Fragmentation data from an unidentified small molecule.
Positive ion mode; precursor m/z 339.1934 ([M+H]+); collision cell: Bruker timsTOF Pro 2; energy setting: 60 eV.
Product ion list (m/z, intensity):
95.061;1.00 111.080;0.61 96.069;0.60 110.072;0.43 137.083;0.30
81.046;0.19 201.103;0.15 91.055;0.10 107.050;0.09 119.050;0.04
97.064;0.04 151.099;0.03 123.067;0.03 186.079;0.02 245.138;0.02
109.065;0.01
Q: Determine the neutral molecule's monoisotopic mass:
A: 338.1855
Q: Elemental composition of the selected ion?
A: C18H23N6O+
Q: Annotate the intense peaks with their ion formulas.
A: 137.083 C6H9N4+, 110.072 C5H8N3+, 96.069 C5H8N2+, 95.061 C5H7N2+, 81.046 C4H5N2+
Q: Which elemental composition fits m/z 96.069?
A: C5H8N2+
Q: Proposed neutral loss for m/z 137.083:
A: C12H14N2O
Q: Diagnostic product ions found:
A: 107.050 = hydroxybenzyl, 91.055 = benzyl/tropylium
Q: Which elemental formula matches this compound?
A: C18H22N6O
Q: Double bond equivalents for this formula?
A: 11
Q: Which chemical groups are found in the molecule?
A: tertiary amine, benzene ring, imidazole
Q: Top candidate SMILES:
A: Cc1nnc2n1CCN(Cc1ccc(OCc3nccn3C)cc1)C2
